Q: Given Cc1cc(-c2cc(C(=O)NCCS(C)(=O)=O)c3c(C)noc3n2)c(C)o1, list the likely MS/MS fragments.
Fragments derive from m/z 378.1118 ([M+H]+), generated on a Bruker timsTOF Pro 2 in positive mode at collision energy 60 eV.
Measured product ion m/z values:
S (> 30 %): 171.058,173.072,182.085,185.072,197.071,213.066,215.082,228.077.
